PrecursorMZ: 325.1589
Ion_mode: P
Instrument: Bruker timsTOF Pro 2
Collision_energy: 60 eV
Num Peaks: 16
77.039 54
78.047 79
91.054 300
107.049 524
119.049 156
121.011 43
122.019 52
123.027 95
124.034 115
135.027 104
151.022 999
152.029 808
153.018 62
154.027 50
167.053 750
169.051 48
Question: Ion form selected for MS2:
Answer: [M+H]+
Question: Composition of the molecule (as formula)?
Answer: C16H24N2O3S
Question: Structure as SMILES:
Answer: COc1cc(CN(C)C(=O)NCC2CCCO2)ccc1SC
